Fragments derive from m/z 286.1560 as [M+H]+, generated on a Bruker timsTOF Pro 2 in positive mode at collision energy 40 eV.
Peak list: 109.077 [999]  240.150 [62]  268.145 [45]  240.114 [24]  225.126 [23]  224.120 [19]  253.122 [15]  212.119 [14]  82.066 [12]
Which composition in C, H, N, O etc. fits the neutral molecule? C16H19N3O2. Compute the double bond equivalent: 9. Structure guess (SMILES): Cc1cc(CN2CCCc3c(C(=O)O)cccc32)nn1C.
